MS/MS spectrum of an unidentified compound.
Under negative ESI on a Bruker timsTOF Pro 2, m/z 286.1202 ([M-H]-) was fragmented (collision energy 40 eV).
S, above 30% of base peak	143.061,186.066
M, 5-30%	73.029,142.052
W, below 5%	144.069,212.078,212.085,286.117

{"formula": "C15H17N3O3", "smiles": "C(=O)(NC(C)C(C)C(=O)O)c1ccc(-n2cccn2)cc1"}
